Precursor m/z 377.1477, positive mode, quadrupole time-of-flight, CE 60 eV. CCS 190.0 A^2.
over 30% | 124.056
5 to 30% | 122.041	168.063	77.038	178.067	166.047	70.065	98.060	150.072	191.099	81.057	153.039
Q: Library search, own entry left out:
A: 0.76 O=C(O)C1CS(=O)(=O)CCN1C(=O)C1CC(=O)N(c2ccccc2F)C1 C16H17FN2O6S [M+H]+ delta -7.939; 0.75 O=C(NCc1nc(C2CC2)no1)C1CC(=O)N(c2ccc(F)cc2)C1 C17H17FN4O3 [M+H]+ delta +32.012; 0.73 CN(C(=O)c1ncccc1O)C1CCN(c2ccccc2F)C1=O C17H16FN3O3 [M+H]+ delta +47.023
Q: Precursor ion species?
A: [M+H]+
Q: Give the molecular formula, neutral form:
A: C20H19F3N2O2
Q: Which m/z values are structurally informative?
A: 77.038 = phenyl; 70.065 = pyrrolinium (proline/pyrrolidine immonium)
Q: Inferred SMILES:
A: O=C1C(N2CCOC(c3ccc(F)c(F)c3)C2)CCN1c1ccccc1F
Q: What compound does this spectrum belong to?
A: 3-[2-(3,4-difluorophenyl)morpholin-4-yl]-1-(2-fluorophenyl)pyrrolidin-2-one
